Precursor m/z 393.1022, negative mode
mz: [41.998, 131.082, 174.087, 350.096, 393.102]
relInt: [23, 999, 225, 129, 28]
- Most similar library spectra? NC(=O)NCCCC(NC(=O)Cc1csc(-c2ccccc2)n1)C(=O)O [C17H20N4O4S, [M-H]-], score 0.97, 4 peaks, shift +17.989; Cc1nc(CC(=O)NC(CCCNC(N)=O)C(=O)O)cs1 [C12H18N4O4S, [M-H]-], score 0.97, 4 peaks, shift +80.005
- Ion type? [M-H]-
- Formula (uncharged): C17H19FN4O4S
- Fragment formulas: 350.096 C16H17FN3O3S-, 174.087 C6H12N3O3-, 131.082 C5H11N2O2-
- Structure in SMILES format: c1(-c2ccccc2F)nc(CC(=O)NC(CCCNC(N)=O)C(=O)O)cs1
- Instrument: Orbitrap ID-X, MSn scans merged into one pseudo-MS2
- Energy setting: merged NCE 20/30/40/60
